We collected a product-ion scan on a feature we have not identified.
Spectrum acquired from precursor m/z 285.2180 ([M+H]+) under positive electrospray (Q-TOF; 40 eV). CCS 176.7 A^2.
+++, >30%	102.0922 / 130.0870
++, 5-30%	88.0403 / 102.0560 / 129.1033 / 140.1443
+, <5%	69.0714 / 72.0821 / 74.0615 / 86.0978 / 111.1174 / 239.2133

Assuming [M+H]+, subtracting the adduct gives 285.2180 - 1.0073 = 284.2107 Da for the neutral.
Exam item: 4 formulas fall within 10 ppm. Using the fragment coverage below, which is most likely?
C15H28N2O3 +2.6 ppm, 95%
C13H25FN6 -6.2 ppm, 6%
C15H28F4 -7.0 ppm, 0%
C8H25FN8O2 +8.0 ppm, 18%
The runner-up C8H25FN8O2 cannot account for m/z 140.1443, which C15H28N2O3 explains as C9H18N+.
The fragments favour C15H28N2O3 (+2.6 ppm; RDBE 3).
Breaking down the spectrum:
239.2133 C14H27N2O+, loss of formic acid (or H2O + CO) (CH2O2)
140.1443 C9H18N+, loss of C6H11NO3
130.0870 C6H12NO2+, loss of C9H17NO
129.1033 C6H13N2O+, loss of C9H16O2
102.0922 C5H12NO+, loss of C10H17NO2
102.0560 C4H8NO2+, loss of C11H21NO
88.0403 C3H6NO2+, loss of C12H23NO
72.0821 C4H10N+, loss of C11H19NO3
Structure: CCCN(CC(=O)O)CC(=O)NC1CCCC(C)C1C (C15H28N2O3).
